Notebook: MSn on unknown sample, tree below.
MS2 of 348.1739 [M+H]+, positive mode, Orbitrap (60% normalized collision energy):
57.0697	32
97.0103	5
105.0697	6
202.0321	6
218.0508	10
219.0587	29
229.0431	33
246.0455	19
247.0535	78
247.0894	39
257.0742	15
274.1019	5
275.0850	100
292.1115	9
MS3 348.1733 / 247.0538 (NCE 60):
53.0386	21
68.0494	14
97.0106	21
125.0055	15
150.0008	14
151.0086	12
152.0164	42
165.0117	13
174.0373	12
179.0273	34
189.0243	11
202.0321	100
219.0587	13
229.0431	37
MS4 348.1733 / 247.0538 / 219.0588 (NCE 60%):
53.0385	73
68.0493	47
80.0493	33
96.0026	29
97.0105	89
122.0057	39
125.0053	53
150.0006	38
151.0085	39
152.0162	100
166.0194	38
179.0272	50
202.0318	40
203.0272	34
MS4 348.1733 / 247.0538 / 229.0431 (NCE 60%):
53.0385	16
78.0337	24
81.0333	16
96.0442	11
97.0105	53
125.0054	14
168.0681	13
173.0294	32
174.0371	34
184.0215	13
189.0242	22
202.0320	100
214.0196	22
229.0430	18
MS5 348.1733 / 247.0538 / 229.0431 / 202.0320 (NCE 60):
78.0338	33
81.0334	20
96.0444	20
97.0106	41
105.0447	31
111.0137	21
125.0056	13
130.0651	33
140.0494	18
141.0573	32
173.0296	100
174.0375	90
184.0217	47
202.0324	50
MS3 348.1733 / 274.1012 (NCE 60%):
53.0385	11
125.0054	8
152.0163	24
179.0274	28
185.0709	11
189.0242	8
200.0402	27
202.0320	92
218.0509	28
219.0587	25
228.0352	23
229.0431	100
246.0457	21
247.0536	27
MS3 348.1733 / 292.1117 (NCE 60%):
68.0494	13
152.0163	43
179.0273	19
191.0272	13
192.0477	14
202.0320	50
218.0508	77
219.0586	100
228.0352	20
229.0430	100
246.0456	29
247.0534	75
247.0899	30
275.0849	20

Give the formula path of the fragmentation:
C18H26N3O2S+, minus C6H15N gives C12H11N2O2S+, minus CO gives C11H11N2OS+
C18H26N3O2S+, minus C6H15N gives C12H11N2O2S+, minus H2O gives C12H9N2OS+, minus CHN gives C11H8NOS+
C18H26N3O2S+, minus C4H10O gives C14H16N3OS+
C18H26N3O2S+, minus C4H8 gives C14H18N3O2S+
1. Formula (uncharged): C18H25N3O2S
2. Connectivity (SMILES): CCOc1ccc2nc(N3CCC(C(=O)NC(C)(C)C)C3)sc2c1
